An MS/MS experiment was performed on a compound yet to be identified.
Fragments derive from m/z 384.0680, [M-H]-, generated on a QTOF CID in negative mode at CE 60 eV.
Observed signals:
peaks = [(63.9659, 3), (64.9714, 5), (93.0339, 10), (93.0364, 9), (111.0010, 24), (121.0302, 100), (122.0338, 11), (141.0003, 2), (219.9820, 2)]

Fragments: 121.0302 C7H5O2-; 111.0010 C6H4Cl-; 93.0339 C6H5O-; 64.9714 HO2S-
Formula: C17H20ClNO5S
Groups: methoxy; sulfonamide; benzene ring; aryl chloride
Smiles: COc1ccc(CCNS(=O)(=O)c2cc(Cl)ccc2OC)cc1OC
Name: 5-chloro-N-[2-(3,4-dimethoxyphenyl)ethyl]-2-methoxybenzene-1-sulfonamide
